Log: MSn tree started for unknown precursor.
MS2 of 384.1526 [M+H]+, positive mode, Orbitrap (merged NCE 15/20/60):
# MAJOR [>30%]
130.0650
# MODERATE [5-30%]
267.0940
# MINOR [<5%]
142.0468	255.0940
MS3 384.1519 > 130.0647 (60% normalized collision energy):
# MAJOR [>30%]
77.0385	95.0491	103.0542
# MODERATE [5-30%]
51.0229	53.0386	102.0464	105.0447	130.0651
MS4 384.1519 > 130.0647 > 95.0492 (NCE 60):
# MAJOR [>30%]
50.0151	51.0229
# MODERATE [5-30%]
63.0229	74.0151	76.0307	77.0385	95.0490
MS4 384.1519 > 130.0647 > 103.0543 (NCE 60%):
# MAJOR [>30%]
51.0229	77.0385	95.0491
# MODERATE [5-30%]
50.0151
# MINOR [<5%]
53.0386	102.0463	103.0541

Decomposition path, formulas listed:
C21H20F2N3O2+ -(C12H12F2N2O2)-> C9H8N+ -(CHN)-> C8H7+
1. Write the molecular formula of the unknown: C21H19F2N3O2
2. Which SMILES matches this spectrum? CN(Cc1cc2ccccc2[nH]1)C(=O)C1CC(=O)N(c2c(F)cccc2F)C1
